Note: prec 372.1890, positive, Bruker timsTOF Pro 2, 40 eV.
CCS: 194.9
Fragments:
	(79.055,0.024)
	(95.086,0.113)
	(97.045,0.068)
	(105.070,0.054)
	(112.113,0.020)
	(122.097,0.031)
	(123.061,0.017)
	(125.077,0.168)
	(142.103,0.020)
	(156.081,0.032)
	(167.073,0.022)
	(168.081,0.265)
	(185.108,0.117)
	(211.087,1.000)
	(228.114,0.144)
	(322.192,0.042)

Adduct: [M+H]+
Formula: C21H23F2N3O
Name: 3-{1,1-difluorospiro[2.5]octan-6-yl}-1-{[3-(pyridin-3-yl)phenyl]methyl}urea
Smiles: C1CC(NC(=O)NCc2cccc(-c3cccnc3)c2)CCC12CC2(F)F
